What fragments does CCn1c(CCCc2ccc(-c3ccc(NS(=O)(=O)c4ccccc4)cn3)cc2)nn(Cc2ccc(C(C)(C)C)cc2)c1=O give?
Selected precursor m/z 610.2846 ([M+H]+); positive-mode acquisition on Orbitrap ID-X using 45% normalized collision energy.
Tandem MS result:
Big peaks (>30%): 147.117 | Mid-size peaks (5-30%): 132.093 119.085 105.070
